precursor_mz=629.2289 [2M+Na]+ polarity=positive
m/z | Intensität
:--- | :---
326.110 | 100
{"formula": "C13H16F3N3O2", "rdbe": "6", "instrument": "Bruker timsTOF Pro 2", "collision_energy": "stepped 20/40/60 eV", "ccs": "235.6"}
